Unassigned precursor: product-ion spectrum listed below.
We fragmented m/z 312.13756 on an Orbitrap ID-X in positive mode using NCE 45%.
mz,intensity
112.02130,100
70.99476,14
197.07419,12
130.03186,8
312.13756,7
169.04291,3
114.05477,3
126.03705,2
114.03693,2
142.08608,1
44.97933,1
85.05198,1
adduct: [M+H]+
neutral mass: 311.1304
precursor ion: C14H22N3O3S+
fragments: 197.07419 C9H13N2OS+, 112.02130 C5H6NS+
formula: C14H21N3O3S
rdbe: 6
groups: amide; tertiary amine; morpholine; thiazole
smiles: Cc1nc(CN2CCOC(C(=O)N3CCOCC3)C2)cs1
